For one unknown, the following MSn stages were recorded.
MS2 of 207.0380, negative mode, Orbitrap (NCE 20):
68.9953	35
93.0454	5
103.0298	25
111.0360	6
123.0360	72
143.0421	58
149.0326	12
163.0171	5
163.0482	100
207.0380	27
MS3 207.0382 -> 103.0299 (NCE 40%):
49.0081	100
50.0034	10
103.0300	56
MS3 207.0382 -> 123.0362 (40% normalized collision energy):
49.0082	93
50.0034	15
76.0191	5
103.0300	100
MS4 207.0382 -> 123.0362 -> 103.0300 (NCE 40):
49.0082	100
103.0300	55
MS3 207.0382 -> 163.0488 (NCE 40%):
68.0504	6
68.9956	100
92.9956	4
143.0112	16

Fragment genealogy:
C7H6F3N2O2- -(CH3F3O2)-> C6H3N2-
C7H6F3N2O2- -(CH2F2O2)-> C6H4FN2- -(FH)-> C6H3N2-
C7H6F3N2O2- -(CO2)-> C6H6F3N2-
1. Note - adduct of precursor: [M-H]-
2. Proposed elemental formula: C7H7F3N2O2
3. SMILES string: O=C(O)Cn1cc(C)c(C(F)(F)F)n1
